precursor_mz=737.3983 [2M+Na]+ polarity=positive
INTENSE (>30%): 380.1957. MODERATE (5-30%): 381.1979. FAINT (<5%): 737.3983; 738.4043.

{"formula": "C20H27N3O3", "instrument": "Bruker timsTOF Pro 2", "collision_energy": "20 eV", "ccs": "274.4"}
